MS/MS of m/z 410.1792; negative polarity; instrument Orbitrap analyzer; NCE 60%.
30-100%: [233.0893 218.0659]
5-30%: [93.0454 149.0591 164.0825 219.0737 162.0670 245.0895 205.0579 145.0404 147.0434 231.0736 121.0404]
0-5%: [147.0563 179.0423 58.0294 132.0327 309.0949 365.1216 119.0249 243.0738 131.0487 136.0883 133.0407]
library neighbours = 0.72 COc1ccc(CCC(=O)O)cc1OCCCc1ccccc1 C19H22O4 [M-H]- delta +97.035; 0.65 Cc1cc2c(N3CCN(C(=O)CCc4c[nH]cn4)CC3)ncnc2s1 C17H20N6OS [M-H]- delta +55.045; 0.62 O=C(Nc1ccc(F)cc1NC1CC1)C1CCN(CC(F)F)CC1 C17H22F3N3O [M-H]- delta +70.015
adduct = [M-H]-
candidate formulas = C24H29NO3S (-0.8 ppm), C19H36Cl2NO2P (+1.0 ppm), C22H23F2N5O (-1.4 ppm), C21H27F2NO5 (+1.8 ppm); 48 CHNOPSFCl formulas within 5 ppm
formula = C22H23F2N5O
groups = amide, benzene ring, pyridine, piperidine, imidazole, aryl fluoride
smiles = CN(C)C(=O)c1cccnc1N1CCC(c2ncc(-c3ccc(F)c(F)c3)[nH]2)CC1
